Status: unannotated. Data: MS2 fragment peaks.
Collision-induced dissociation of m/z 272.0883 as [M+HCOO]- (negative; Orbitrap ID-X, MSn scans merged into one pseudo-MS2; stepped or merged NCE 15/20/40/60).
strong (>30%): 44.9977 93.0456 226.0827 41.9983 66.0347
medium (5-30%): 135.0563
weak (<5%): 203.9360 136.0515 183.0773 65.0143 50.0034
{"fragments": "226.0827 C9H12N3O4-; 183.0773 C8H11N2O3-; 136.0515 C6H6N3O-; 135.0563 C7H7N2O-; 93.0456 C5H5N2-; 41.9983 CNO-", "neutral_losses": "CH2O2 (formic acid from the adduct) to 226.0827", "formula": "C9H13N3O4", "rdbe": "5", "class": "Pyrimidine nucleosides / Pyrimidine 2-deoxyribonucleosides", "groups": "alcohol, pyrimidine", "smiles": "Nc1ccn(C2CC(O)C(CO)O2)c(=O)n1"}
